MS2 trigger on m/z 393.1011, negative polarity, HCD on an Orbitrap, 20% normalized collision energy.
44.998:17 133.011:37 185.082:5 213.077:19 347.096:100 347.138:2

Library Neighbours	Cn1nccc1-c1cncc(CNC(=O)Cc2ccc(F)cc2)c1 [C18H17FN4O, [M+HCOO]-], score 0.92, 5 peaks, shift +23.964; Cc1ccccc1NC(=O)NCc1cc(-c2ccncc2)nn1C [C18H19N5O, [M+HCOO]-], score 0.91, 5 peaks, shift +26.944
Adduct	[M+HCOO]-
Candidate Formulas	C19H13FN4O2 (+1.8 ppm), C11H14F6N4O2 (+2.3 ppm), C13H20F4O4S (+3.0 ppm), C9H19F3N6OS2 (+4.3 ppm), C19H16N4OS (-4.6 ppm); 52 CHNOPSFCl formulas within 5 ppm
Formula	C19H16N4OS
Fragments	347.096 C19H15N4OS-, 213.077 C11H9N4O-, 133.011 C8H5S-
Smiles	Cn1cc(-c2ccc(CNC(=O)c3cc4ccccc4s3)cn2)cn1
